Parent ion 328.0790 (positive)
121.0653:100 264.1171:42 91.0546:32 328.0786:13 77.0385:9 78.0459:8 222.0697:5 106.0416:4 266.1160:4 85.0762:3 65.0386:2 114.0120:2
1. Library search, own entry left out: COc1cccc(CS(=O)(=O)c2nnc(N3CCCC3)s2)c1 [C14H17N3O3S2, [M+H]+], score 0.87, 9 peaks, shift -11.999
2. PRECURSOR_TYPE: [M+H]+
3. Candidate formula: C13H17N3O3S2
4. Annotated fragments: 121.0653 C8H9O+; 91.0546 C7H7+; 78.0459 C6H6+; 77.0385 C6H5+
5. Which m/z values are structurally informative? 91.0546 = benzyl/tropylium, 77.0385 = phenyl
6. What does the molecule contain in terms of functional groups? sulfone; methoxy; benzene ring
7. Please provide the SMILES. CCCNc1nnc(S(=O)(=O)Cc2cccc(OC)c2)s1
8. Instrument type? Bruker timsTOF Pro 2
9. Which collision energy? stepped 20/40/60 eV
10. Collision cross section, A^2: 172.7
